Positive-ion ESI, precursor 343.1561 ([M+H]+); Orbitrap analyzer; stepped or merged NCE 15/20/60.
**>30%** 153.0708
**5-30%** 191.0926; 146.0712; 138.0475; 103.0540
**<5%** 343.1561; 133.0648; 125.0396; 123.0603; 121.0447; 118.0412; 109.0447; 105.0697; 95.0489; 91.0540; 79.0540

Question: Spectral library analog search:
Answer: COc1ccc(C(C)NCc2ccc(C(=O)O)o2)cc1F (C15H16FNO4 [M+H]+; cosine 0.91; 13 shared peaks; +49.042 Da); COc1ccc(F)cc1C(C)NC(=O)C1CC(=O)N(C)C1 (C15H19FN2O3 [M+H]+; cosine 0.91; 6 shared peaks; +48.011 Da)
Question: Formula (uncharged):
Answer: C18H19FN4O2
Question: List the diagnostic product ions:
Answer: 109.0447 = fluorobenzyl
Question: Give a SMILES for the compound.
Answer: COc1ccc(C(C)NC(=O)Cn2nc(C)c3cccnc32)cc1F
